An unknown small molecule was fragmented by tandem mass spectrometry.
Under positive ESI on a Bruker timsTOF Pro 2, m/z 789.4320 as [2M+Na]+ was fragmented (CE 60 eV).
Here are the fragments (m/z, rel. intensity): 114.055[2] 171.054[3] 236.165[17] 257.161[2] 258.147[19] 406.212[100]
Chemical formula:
C22H29N3O3
Translate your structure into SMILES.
COc1ccc(-c2noc(CCCC(=O)N3CCCC4CCCCC43)n2)cc1
